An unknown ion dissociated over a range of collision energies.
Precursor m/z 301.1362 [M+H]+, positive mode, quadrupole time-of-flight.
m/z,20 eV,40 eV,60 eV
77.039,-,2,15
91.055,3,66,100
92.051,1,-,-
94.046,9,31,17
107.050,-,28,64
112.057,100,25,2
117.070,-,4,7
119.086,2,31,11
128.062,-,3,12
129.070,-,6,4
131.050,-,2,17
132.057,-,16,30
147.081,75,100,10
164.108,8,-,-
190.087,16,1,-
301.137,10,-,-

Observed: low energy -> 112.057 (C3H8F2NO+) base peak; high energy -> 91.055 (C7H7+) base peak.
Q: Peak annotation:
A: 190.087 C8H13FNO3+, 132.057 C9H8O+, 128.062 C10H8+, 112.057 C3H8F2NO+, 107.050 C7H7O+, 94.046 C3H6F2N+, 91.055 C7H7+, 77.039 C6H5+
Q: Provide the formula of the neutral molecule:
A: C14H18F2N2O3
Q: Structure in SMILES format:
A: O=C(NCC1CCOc2ccccc21)NCC(F)(F)CO
Q: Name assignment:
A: 3-(2,2-difluoro-3-hydroxypropyl)-1-[(3,4-dihydro-2H-1-benzopyran-4-yl)methyl]urea
